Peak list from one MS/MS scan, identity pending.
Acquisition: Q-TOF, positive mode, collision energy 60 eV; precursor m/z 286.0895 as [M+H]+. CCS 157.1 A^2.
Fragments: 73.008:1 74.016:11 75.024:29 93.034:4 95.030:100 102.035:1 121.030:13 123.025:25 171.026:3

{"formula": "C13H13F2NO4", "smiles": "O=C(NCC1(C(=O)O)CC1)c1ccccc1OC(F)F"}
